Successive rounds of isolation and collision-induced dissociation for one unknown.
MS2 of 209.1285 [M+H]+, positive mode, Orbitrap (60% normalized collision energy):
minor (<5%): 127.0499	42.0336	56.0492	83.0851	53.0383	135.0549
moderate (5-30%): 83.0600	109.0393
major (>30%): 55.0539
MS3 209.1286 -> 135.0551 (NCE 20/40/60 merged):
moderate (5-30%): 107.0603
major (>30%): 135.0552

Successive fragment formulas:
C11H17N2O2+ -(C4H10O)-> C7H7N2O+
- Anyone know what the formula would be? C11H16N2O2
- SMILES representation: Cn1cc(C(=O)O)c(C2CCCCC2)n1
